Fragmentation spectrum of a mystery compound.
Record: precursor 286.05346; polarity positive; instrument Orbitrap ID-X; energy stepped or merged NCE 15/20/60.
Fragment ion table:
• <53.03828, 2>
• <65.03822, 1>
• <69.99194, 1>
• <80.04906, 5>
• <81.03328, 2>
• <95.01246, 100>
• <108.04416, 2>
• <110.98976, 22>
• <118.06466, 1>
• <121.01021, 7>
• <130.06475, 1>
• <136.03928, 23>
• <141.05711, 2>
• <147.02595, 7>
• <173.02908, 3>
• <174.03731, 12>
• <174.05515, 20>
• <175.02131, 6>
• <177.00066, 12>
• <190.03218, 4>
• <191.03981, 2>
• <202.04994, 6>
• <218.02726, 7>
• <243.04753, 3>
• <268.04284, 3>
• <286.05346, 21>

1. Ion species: [M+H-H2O]+
2. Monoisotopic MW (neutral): 303.0565
3. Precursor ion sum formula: C15H12NO3S+
4. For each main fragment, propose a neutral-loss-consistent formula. 177.00066 C9H5O2S+; 174.05515 C10H8NO2+; 174.03731 C10H8NS+; 136.03928 C7H6NO2+; 95.01246 C5H3O2+
5. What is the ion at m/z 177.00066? C9H5O2S+
6. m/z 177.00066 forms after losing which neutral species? C6H7NO
7. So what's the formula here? C15H13NO4S
8. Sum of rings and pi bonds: 10
9. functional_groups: amide, alcohol, furan, thiophene
10. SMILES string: O=C(NCC(O)c1ccc(-c2cccs2)o1)c1ccco1
